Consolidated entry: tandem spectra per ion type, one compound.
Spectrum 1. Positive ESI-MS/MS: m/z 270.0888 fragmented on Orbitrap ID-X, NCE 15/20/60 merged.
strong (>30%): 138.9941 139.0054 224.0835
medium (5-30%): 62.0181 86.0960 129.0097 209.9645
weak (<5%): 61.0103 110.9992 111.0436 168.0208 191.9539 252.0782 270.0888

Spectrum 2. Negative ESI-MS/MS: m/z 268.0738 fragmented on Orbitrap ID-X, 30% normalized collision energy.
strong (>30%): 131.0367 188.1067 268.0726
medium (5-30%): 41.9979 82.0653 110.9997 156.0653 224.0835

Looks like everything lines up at 269.0815 from 270.0888 as [M+H]+; 269.0811 from 268.0738 as [M-H]- neutral.
Anyone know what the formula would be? C13H16ClNO3. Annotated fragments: from the [M+H]+ precursor, 252.0782 C13H15ClNO2+; 224.0835 C12H15ClNO+; 138.9941 C7H4ClO+; 86.0960 C5H12N+. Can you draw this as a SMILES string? CC(C)CC(NC(=O)c1ccccc1Cl)C(=O)O.
